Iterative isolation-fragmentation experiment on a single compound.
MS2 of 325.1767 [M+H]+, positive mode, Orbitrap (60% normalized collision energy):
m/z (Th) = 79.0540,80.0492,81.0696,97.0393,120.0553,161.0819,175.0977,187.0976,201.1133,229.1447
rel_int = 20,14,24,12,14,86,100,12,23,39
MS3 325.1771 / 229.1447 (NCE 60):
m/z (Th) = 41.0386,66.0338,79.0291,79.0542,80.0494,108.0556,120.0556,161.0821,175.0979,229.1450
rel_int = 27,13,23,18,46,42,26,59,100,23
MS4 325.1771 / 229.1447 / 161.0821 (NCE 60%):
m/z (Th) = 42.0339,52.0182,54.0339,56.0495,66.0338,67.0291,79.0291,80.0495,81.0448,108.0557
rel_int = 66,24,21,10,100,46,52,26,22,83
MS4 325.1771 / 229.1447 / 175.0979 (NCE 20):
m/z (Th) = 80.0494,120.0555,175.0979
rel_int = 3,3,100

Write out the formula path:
C17H21N6O+, minus C4H4N2O gives C13H17N4+, minus C5H8 gives C8H9N4+
C17H21N6O+, minus C4H4N2O gives C13H17N4+, minus C4H6 gives C9H11N4+
formula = C17H20N6O
smiles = Cc1cc(N2CCCC(COc3ncccn3)C2)n2nccc2n1
